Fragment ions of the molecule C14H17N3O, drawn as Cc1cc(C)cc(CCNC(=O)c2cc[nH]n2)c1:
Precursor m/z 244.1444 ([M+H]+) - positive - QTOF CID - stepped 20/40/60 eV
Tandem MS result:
77.0387/4 C6H5+, 79.0545/3, 91.0546/16 C7H7+, 95.0243/28 C4H3N2O+, 103.0543/3 C8H7+, 105.0703/20 C8H9+, 115.0545/12 C9H7+, 117.0705/12 C9H9+, 118.0778/6 C9H10+, 131.0860/11 C10H11+, 133.1019/100 C10H13+, 244.1451/10 C14H18N3O+
